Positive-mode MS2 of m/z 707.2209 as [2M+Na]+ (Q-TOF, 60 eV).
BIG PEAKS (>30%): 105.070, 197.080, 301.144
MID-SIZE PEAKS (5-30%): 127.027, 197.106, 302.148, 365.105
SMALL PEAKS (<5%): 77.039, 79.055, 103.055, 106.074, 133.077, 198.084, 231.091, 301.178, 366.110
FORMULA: C17H18N4O2S
RDBE: 11
NAME: 2-{4-ethyl-5-[(4-methylphenyl)methanesulfonyl]-4H-1,2,4-triazol-3-yl}pyridine
SMILES: CCn1c(-c2ccccn2)nnc1S(=O)(=O)Cc1ccc(C)cc1
